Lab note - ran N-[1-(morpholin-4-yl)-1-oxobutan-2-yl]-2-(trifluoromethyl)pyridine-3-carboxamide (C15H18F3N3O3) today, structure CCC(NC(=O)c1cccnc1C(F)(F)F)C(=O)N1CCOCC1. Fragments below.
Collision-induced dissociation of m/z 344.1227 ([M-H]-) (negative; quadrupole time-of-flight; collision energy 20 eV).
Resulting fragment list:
data <- data.frame(mz = c(100.040, 128.035, 146.023, 197.094, 257.055, 344.123),
  intensity = c(0.02, 0.06, 1.00, 0.38, 0.10, 0.74))
